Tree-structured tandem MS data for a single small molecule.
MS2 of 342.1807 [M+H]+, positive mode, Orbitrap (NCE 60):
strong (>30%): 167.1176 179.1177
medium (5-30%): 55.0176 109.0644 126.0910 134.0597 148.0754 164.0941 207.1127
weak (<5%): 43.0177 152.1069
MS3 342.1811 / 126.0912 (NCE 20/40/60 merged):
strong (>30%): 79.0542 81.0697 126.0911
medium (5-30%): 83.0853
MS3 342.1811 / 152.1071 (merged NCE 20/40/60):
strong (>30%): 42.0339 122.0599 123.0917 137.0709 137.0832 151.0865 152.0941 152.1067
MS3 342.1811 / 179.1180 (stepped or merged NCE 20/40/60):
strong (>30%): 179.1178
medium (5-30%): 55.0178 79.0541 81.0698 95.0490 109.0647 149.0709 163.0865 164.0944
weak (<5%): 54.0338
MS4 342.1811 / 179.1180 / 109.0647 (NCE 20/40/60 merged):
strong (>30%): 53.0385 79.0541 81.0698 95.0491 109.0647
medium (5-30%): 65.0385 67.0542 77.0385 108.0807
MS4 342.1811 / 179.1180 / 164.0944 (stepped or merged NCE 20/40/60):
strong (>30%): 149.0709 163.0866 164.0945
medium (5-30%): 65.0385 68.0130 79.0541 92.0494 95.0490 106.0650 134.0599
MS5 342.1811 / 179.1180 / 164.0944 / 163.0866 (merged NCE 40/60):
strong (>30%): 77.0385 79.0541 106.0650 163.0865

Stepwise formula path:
C19H24N3O3+, minus C9H9NO2 gives C10H15N2O+, minus CH3 gives C9H12N2O+, minus H gives C9H11N2O+
1. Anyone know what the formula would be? C19H23N3O3
2. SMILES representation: CC(=O)c1cccc(NC(=O)Cn2c(C)nc(C(C)(C)C)cc2=O)c1
